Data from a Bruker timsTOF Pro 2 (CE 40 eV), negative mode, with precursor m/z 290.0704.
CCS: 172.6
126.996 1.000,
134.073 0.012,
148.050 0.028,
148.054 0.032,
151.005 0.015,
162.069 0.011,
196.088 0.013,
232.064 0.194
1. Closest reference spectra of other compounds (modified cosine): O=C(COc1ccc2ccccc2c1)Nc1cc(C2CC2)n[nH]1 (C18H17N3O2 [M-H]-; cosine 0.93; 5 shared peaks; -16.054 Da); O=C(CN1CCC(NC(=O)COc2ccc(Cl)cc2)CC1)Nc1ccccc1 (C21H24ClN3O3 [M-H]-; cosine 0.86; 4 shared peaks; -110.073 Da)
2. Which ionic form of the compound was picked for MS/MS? [M-H]-
3. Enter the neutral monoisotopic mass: 291.0775
4. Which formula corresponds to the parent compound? C14H14ClN3O2
5. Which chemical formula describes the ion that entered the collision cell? C14H13ClN3O2-
6. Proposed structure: O=C(COc1ccc(Cl)cc1)Nc1cc(C2CC2)n[nH]1
